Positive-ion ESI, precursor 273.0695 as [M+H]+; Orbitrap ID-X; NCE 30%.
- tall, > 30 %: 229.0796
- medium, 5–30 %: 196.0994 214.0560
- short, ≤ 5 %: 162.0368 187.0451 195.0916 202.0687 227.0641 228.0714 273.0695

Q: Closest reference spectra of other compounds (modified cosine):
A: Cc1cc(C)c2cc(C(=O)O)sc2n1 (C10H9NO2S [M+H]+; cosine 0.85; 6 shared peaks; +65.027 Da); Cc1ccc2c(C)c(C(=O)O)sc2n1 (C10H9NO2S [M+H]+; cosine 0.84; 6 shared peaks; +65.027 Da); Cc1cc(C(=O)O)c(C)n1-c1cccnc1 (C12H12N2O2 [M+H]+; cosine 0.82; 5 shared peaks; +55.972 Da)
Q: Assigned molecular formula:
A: C14H12N2O2S
Q: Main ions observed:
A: 229.0796 C13H13N2S+; 214.0560 C12H10N2S+; 162.0368 C9H8NS+
Q: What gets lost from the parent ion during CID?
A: CO2 (carbon dioxide) to 229.0796
Q: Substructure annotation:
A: carboxylic acid; pyridine; thiophene
Q: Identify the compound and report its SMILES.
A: Cc1cc(C)c2c(-n3cccc3)c(C(=O)O)sc2n1
